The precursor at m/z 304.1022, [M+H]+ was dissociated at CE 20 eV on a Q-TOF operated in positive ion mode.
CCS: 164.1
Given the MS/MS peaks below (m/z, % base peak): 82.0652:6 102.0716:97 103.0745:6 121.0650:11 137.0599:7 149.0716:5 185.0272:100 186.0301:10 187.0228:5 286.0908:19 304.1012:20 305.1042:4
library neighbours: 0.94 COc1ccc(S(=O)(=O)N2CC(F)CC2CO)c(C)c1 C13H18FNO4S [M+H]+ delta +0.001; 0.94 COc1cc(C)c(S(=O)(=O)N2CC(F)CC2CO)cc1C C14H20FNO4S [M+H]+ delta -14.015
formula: C13H18FNO4S
smiles: CCOc1ccc(S(=O)(=O)N2CC(F)CC2CO)cc1
name: [(2S,4S)-1-(4-ethoxybenzenesulfonyl)-4-fluoropyrrolidin-2-yl]methanol
